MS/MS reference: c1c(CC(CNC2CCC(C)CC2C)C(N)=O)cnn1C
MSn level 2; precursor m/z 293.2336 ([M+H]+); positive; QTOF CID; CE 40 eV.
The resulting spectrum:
tall (30-100%): m/z 137.071 [C7H9N2O+]
medium (5-30%): m/z 95.061 [C5H7N2+], 111.117 [C8H15+], 140.144 [C9H18N+], 154.098 [C7H12N3O+], 166.098 [C8H12N3O+]
short (0-5%): m/z 69.070 [C5H9+], 83.061 [C4H7N2+], 123.092 [C7H11N2+]
Collision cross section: 165.7
